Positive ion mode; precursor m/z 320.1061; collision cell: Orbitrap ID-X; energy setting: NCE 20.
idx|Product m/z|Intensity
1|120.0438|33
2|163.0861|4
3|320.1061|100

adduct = [M+H]+
neutral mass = 319.0991
formula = C15H17N3O3S
fragments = 163.0861 C9H11N2O+; 120.0438 C7H6NO+
smiles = Cc1ccc(C(=O)NCCNS(=O)(=O)c2ccccc2)cn1
name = N-(2-Benzenesulfonylamino-ethyl)-6-methyl-nicotinamide
